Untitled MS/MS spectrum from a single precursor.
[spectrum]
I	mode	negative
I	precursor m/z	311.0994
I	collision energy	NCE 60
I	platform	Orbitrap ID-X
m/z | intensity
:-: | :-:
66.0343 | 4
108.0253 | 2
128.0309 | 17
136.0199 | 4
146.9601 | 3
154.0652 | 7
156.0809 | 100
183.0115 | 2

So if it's [M-H]-, the molecule itself is 311.0994 + 1.0073 = 312.1067 Da.
How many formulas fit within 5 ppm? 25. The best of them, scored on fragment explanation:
C8H12F4N8O -1.1 ppm, 95%
C18H14F2N2O -2.4 ppm, 97%
C10H16ClF3N6 -3.3 ppm, 95%
Tie-break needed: C18H14F2N2O = C8H12F4N8O on fragment coverage. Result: C18H14F2N2O (-2.4 ppm, RDBE 12).
Top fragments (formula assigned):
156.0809 C11H10N-, loss of C7H3F2NO
154.0652 C11H8N-, loss of C7H5F2NO
136.0199 C7H3FNO-, loss of C11H10FN
128.0309 C6H4F2N-, loss of C12H9NO
66.0343 C4H4N-, loss of C14H9F2NO
Fragment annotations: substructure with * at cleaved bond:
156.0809 *C(c1ccccc1)n1cccc1
154.0652 *C(c1ccccc1)n1cccc1
128.0309 *Nc1cc(F)ccc1F
66.0343 *n1cccc1
Best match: O=C(Nc1cc(F)ccc1F)C(c1ccccc1)n1cccc1 [C18H14F2N2O]
The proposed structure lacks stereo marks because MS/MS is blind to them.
